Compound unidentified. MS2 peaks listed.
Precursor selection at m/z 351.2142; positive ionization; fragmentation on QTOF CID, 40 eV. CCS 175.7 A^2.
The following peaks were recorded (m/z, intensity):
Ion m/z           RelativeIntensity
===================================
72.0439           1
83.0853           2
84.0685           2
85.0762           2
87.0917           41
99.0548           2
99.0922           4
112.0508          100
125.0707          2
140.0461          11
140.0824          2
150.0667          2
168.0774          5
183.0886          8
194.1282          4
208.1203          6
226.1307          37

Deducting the [M+H]+ adduct from the precursor gives 351.2142 - 1.0073 = 350.2069 Da.
30 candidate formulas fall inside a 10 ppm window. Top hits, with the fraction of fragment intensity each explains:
C16H26N6O3 +0.8 ppm, 100%
C14H28F2N6S +1.4 ppm, 98%
C13H27FN6O4 -2.5 ppm, 97%
C10H27N10O2P +3.8 ppm, 99%
Assigned: C16H26N6O3; ppm error +0.8; rings + double bonds 7.
Interpreting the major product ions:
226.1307 C9H16N5O2+, loss of C7H11NO
208.1203 C9H14N5O+, loss of C7H13NO2
183.0886 C7H11N4O2+, loss of C9H16N2O
168.0774 C7H10N3O2+, loss of C9H17N3O
140.0461 C5H6N3O2+, loss of C11H21N3O
112.0508 C4H6N3O+, loss of C12H21N3O2
87.0917 C4H11N2+, loss of C12H16N4O3
In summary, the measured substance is Cn1cnn(CC(=O)N2CCN(C(=O)NC3CCCCC3)CC2)c1=O, of composition C16H26N6O3.
